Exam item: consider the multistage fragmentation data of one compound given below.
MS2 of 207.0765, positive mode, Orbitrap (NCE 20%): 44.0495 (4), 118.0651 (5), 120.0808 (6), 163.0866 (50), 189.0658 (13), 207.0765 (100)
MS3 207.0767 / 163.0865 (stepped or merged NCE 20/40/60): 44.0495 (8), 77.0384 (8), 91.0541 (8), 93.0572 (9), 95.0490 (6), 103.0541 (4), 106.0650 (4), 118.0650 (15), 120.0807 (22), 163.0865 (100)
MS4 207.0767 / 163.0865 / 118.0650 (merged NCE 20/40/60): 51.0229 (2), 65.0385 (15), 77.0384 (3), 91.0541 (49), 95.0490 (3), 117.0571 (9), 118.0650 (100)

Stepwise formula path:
C10H11N2O3+, minus CO2 gives C9H11N2O+, minus CH3NO gives C8H8N+
What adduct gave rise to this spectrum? [M+H]+
Molecular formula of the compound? C10H10N2O3
Predicted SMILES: C(=O)(O)c1ccc(N2CCNC2=O)cc1
